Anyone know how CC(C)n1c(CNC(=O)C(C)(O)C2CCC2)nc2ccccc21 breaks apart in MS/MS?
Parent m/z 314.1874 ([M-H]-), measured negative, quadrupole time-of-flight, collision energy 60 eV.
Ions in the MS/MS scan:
# >30%
117.0456,146.0726
# 5-30%
130.0537
